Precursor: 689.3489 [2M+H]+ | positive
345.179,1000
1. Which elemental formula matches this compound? C17H23F3N2O2
2. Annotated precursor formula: C34H47F6N4O4+
3. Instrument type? Bruker timsTOF Pro 2
4. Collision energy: 20 eV
5. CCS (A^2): 241.1
